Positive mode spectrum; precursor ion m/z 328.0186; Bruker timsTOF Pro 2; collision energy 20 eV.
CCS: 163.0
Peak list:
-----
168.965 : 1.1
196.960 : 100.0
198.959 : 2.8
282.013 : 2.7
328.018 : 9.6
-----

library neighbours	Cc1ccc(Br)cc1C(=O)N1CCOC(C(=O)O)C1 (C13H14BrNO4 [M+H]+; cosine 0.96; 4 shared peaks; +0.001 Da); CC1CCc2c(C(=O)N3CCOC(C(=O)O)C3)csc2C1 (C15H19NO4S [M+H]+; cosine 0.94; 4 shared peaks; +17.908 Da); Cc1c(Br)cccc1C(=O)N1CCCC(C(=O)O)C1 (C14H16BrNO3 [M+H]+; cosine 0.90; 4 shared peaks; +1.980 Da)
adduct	[M+H]+
formula	C13H14BrNO4
precursor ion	C13H15BrNO4+
fragments	196.960 C8H6BrO+
smiles	Cc1cc(Br)ccc1C(=O)N1CCOC(C(=O)O)C1
